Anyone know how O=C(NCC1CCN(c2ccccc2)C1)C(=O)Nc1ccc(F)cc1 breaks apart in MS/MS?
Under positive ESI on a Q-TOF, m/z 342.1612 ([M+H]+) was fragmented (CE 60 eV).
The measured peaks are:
[77.0395, 40] [79.0549, 10] [83.0302, 8] [91.0549, 8] [95.0299, 4] [C6H4F+] [104.0503, 37] [106.0658, 100] [110.0408, 28] [C6H5FN+] [112.0563, 9] [C6H7FN+] [117.0583, 13] [118.0655, 19] [C8H8N+] [130.0658, 17] [132.0815, 22] [143.0735, 16] [144.0813, 18] [C10H10N+] [145.0886, 14] [C10H11N+] [156.0813, 5] [C11H10N+] [158.0970, 62] [160.1131, 15] [203.1185, 7]
Ion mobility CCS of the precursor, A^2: 186.4
